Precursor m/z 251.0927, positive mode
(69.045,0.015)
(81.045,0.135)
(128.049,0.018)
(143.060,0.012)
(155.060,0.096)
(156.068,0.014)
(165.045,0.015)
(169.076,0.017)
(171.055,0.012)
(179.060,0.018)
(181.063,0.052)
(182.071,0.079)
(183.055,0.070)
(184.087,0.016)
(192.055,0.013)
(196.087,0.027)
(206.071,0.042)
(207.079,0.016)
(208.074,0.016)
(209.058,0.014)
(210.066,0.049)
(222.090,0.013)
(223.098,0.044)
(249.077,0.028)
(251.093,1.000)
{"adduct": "[M+H]+", "formula": "C14H10N4O", "precursor_ion": "C14H11N4O+", "fragments": "223.098 C13H11N4+; 210.066 C12H8N3O+; 206.071 C13H8N3+; 182.071 C11H8N3+; 181.063 C11H7N3+", "class": "Bipyridines and oligopyridines", "smiles": "c1cnc2ccc(-c3cc(C#N)c(=O)[nH]c3C)cn12", "name": "Olprinone", "instrument": "Orbitrap ID-X", "collision_energy": "stepped or merged NCE 20/60"}
